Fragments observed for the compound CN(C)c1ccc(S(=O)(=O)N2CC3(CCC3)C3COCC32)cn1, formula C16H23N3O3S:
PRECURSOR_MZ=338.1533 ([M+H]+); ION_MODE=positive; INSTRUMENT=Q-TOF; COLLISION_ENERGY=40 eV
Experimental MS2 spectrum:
93.0583 9 C6H7N+
94.0660 25 C6H8N+
108.0692 18 C6H8N2+
121.0771 76 C7H9N2+
122.0846 58 C7H10N2+
123.0928 50 C7H11N2+
137.0719 91
139.0873 100
152.1080 12 C9H14NO+
185.0388 57
187.0544 22
338.1541 21 C16H24N3O3S+
Ion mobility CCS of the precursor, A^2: 182.2
